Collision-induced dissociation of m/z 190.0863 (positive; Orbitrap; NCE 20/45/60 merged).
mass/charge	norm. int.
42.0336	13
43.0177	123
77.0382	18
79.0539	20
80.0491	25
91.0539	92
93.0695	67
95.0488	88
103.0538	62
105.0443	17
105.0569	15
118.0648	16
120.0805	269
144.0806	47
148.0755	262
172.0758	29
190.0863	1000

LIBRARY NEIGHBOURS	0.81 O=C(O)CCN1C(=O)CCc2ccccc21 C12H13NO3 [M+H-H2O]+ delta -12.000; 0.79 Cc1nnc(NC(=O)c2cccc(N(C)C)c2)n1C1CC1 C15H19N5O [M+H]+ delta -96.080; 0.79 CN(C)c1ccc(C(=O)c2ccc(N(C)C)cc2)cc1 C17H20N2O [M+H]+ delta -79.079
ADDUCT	[M+H-H2O]+
FORMULA	C11H13NO3
FRAGMENTS	148.0755 C9H10NO+, 120.0805 C8H10N+, 43.0177 C2H3O+
SMILES	CC(=O)Nc1c(C)cc(C)cc1C(=O)O
